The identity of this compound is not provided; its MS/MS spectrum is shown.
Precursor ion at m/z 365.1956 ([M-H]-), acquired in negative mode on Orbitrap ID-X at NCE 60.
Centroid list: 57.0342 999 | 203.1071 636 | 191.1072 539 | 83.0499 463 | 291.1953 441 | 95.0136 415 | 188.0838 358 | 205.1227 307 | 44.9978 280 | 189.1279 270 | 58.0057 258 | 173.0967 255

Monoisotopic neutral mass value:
366.2042
Q: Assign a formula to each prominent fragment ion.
291.1953 C18H27O3-; 203.1071 C13H15O2-; 191.1072 C12H15O2-; 83.0499 C5H7O-; 57.0342 C3H5O-
Label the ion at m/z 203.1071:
C13H15O2-
Which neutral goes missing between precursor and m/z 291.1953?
C2H2O3
Formula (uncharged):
C20H30O6
Index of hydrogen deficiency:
6
Groups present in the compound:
lactone; alcohol; epoxide
SMILES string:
CC1CCC2(C)C(CC(O)C(O)C23CO3)C1(C)CCC1=CC(=O)OC1O
